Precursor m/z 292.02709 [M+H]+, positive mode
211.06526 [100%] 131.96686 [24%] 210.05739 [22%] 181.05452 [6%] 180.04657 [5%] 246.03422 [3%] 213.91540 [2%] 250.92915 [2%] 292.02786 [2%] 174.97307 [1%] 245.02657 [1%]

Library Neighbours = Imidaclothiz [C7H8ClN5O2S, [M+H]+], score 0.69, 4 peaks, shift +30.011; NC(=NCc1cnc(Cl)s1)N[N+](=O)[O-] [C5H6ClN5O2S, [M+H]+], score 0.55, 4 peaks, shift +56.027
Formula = C8H10ClN5O3S
Class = Organoheterocyclic compounds > Azoles > Thiazoles
Name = Thiamethoxam
Smiles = CN1COCN(Cc2cnc(Cl)s2)C1=N[N+](=O)[O-]
Instrument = Orbitrap ID-X
Collision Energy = NCE 15
